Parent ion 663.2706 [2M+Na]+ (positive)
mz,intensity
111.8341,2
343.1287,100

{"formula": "C16H21ClN4O", "precursor_ion": "C32H42Cl2N8NaO2+", "rdbe": "8", "instrument": "Bruker timsTOF Pro 2", "collision_energy": "60 eV", "ccs": "207.3"}
